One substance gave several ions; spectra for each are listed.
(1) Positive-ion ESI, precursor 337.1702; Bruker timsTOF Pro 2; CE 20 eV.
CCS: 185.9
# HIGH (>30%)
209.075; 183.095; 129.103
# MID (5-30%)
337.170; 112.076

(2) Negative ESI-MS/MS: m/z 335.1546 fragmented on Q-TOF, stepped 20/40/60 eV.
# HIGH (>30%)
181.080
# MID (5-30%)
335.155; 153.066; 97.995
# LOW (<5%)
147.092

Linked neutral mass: 336.1629 from 337.1702 as [M+H]+, 336.1619 from 335.1546 as [M-H]-
Which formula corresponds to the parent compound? C16H24N4O2S. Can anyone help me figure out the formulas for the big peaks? from the [M-H]- precursor, 181.080 C9H13N2S-; 153.066 C7H9N2O2-; 97.995 C3H2N2S-. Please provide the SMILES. NC(=O)CC1CC(NC(=O)Nc2ncc(C3CCCCC3)s2)C1.
